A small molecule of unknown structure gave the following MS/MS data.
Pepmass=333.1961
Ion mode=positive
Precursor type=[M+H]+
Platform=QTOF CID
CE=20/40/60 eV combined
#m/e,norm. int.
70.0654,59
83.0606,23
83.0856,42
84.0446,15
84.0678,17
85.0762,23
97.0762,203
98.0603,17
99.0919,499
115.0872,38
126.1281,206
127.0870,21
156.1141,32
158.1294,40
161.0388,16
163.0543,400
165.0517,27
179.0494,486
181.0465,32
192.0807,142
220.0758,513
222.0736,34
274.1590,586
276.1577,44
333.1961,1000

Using [M+H]+, the arithmetic 333.1961 - 1.0073 gives 332.1888 Da for M.
Accurate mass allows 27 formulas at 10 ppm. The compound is C14H28N4O3S (+1.8 ppm, 3 rings plus double bonds).
Interpreting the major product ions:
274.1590 C12H24N3O2S+, loss of C2H5NO
220.0758 C7H14N3O3S+, loss of C7H15N
158.1294 C7H16N3O+, loss of C7H13NO2S
99.0919 C5H11N2+, loss of C9H18N2O3S
97.0762 C5H9N2+, loss of C9H20N2O3S
83.0856 C6H11+, loss of C8H18N4O3S
70.0654 C4H8N+, loss of C10H21N3O3S
Matched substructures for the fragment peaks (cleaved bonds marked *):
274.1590 *CN1CCN(S(=O)(=O)N(C)C2CCCCC2)CC1
220.0758 *S(=O)(=O)N1CCN(CCC(N)=O)CC1
158.1294 *N1CCN(CCC(N)=O)CC1
99.0919 *CN1CCN(*)CC1
Conclusion: 3-{4-[cyclohexyl(methyl)sulfamoyl]piperazin-1-yl}propanamide, C14H28N4O3S, CN(C1CCCCC1)S(=O)(=O)N1CCN(CCC(N)=O)CC1.
